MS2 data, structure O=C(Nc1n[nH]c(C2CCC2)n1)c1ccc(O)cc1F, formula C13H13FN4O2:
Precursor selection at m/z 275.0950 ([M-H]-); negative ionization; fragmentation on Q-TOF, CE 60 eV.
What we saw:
91.0181 113 C6H3O-
109.0513 999 C4H5N4-
111.0248 341 C6H4FO-
117.0219 26
119.0242 22
135.0310 267 C5H3N4O-
136.0210 62 C7H3FNO-
137.0830 43 C6H9N4-
146.0244 53
146.0359 42 C7H4N3O-
172.0404 45
225.0415 31 C11H5N4O2-
227.0577 26 C11H7N4O2-
Ion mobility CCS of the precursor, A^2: 174.7
